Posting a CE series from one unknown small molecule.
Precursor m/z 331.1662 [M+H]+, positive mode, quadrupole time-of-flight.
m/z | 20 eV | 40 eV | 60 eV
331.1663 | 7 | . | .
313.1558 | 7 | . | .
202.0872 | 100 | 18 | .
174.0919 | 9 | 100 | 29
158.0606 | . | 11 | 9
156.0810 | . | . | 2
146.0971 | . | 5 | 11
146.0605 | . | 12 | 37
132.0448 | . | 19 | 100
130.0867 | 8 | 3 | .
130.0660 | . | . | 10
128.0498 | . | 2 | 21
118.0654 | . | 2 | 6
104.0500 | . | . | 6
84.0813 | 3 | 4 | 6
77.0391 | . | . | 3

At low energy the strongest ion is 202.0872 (C12H12NO2+), but at high energy 132.0448 (C8H6NO+) outgrows it.
Question: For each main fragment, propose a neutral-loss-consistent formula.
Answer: 202.0872 C12H12NO2+; 174.0919 C11H12NO+; 158.0606 C10H8NO+; 146.0971 C10H12N+; 146.0605 C9H8NO+; 132.0448 C8H6NO+; 128.0498 C9H6N+
Question: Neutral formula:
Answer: C18H22N2O4
Question: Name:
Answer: 1-[3-(2-oxo-1,2,3,4-tetrahydroquinolin-3-yl)propanoyl]piperidine-2-carboxylic acid
Question: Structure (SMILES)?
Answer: C1(=O)Nc2ccccc2CC1CCC(=O)N1CCCCC1C(=O)O
